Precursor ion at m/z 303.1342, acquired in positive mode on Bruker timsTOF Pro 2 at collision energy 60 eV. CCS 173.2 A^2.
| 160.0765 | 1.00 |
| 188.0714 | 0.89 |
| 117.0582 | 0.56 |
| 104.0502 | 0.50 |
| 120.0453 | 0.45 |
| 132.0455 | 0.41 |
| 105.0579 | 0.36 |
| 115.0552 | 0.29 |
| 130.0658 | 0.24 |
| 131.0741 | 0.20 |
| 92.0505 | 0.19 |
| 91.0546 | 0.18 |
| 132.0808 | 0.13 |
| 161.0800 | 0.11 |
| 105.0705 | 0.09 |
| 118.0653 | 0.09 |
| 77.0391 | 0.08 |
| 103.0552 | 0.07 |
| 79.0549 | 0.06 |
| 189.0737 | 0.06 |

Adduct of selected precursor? [M+H]+. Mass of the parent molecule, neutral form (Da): 302.1267. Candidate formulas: C16H18N2O4 (+0.9 ppm), C8H22N4O6S (+3.0 ppm), C11H24F2N2OS2 (-9.6 ppm); 41 CHNOPSFCl formulas within 10 ppm. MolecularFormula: C16H18N2O4. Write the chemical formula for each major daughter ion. 188.0714 C11H10NO2+, 160.0765 C10H10NO+, 117.0582 C8H7N+. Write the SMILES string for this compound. O=C(O)C1CCCN1C(=O)c1ccc(N2CCCC2=O)cc1.
